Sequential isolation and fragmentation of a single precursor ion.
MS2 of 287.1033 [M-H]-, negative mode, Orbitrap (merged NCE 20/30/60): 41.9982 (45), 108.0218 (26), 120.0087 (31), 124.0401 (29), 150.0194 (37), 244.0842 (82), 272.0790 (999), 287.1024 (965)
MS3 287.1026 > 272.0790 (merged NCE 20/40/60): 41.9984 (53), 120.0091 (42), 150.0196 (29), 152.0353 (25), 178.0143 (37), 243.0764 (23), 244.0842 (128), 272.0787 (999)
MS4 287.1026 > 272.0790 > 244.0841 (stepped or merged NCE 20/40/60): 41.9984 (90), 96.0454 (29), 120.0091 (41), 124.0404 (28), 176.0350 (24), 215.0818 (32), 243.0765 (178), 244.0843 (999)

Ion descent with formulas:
C15H15N2O4- -(CH3)-> C14H12N2O4- -(CO)-> C13H12N2O3-
formula	C15H16N2O4
class	Benzodiazepines / 1,4-benzodiazepines
np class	Alkaloids > Anthranilic acid alkaloids
smiles	C12CC(=CC)CN1C(=O)c1cc(OC)c(O)cc1NC2=O
name	Oxotomaymycin
